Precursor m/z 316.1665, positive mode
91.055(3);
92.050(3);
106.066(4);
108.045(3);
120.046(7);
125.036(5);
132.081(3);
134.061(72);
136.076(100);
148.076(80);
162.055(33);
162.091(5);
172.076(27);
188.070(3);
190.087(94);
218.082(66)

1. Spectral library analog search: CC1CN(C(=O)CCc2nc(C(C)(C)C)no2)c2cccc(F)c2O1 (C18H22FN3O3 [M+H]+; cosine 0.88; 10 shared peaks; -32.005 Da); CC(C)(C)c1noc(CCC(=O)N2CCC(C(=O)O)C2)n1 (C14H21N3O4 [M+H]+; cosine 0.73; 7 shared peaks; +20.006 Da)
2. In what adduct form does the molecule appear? [M+H]+
3. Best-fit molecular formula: C17H21N3O3
4. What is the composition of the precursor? C17H22N3O3+
5. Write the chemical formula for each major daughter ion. 190.087 C11H12NO2+; 162.055 C9H8NO2+; 148.076 C9H10NO+; 136.076 C8H10NO+; 134.061 C8H8NO+
6. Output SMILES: CC(C)(C)c1noc(CCC(=O)N2CCOc3ccccc32)n1
7. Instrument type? Bruker timsTOF Pro 2
8. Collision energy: 40 eV
9. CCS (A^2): 178.2
